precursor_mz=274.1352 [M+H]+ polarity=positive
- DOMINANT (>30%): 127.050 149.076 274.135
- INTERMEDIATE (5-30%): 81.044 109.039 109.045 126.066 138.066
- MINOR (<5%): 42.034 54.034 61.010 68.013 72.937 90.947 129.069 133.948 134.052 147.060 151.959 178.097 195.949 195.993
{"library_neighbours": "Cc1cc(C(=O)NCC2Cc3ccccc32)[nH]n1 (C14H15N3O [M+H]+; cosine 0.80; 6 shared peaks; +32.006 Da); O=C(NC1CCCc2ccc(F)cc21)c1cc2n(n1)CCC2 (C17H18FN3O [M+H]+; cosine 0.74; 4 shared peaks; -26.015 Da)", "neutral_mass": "273.1277", "candidate_formulas": "C15H16FN3O (+0.7 ppm), C17H20ClN (-1.8 ppm), C7H20FN5O3S (+3.1 ppm); 6 CHNOPSFCl formulas within 5 ppm", "formula": "C15H16FN3O", "fragments": "149.076 C10H10F+, 138.066 C6H8N3O+, 109.039 C5H5N2O+", "diagnostic_ions": "109.045 = fluorobenzyl", "groups": "amide; benzene ring; pyrrolidine; imidazole; aryl fluoride", "smiles": "Cn1cnc(C(=O)N2CCCC2c2ccc(F)cc2)c1", "instrument": "Orbitrap ID-X", "collision_energy": "merged NCE 20/30/60"}
